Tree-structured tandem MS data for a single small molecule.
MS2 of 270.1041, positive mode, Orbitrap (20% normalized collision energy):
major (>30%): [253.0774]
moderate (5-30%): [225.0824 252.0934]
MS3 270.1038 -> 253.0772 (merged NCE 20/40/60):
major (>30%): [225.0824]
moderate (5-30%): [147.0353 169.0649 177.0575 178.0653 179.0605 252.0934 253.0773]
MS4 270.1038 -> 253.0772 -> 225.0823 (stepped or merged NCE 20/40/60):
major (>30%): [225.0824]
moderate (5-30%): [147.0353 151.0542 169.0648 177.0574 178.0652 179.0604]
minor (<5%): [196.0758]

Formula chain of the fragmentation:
C15H13FN3O+ -(H3N)-> C15H10FN2O+ -(CO)-> C14H10FN2+
- How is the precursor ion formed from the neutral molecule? [M+H]+
- Which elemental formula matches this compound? C15H12FN3O
- SMILES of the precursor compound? NC1N=C(c2ccccc2)c2cccc(F)c2NC1=O
